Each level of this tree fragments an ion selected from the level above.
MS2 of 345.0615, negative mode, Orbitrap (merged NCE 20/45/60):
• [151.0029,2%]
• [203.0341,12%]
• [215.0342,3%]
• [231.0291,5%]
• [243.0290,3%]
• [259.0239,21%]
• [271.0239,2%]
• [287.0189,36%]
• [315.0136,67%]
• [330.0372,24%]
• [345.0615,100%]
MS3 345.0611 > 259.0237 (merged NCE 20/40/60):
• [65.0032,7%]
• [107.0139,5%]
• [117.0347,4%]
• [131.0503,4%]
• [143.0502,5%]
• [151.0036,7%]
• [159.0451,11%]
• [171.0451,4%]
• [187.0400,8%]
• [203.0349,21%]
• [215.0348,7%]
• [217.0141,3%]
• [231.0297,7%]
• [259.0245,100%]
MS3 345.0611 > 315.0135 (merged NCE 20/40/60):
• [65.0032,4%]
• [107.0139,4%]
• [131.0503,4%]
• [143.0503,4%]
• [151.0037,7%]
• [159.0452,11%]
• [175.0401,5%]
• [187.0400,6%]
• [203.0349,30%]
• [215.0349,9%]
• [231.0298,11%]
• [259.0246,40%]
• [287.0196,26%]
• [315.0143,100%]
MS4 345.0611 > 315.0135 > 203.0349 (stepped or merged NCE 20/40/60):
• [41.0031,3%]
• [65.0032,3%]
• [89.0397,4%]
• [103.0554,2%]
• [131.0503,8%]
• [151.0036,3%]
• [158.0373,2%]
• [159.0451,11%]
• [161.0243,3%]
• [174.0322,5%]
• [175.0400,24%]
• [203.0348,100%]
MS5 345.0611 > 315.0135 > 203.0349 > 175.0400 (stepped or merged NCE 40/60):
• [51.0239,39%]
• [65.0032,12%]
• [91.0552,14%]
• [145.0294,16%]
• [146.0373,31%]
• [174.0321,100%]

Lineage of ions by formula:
C17H13O8- -(C2H6)-> C15H7O8-
ADDUCT: [M-H]-
FORMULA: C17H14O8
CLASS: Phenylpropanoids and polyketides > Flavonoids
NAME: Syringetin
SMILES: c1c(O)cc(O)c2c(=O)c(O)c(-c3cc(OC)c(O)c(OC)c3)oc12
